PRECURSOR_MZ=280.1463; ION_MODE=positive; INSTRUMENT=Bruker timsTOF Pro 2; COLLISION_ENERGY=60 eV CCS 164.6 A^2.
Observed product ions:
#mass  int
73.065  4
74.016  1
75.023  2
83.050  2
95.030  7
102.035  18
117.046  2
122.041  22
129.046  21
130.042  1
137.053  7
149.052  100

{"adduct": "[M+H]+", "neutral_mass": "279.1383", "precursor_ion": "C14H19FN3O2+", "fragments": "149.052 C8H6FN2+, 137.053 C7H6FN2+, 73.065 C4H9O+", "formula": "C14H18FN3O2", "rdbe": "7", "groups": "amide; methoxy; benzene ring; imidazole; aryl fluoride", "smiles": "COC(C)(C)CC(=O)NCc1nc2c(F)cccc2[nH]1", "name": "N-[(4-fluoro-1H-1,3-benzodiazol-2-yl)methyl]-3-methoxy-3-methylbutanamide"}
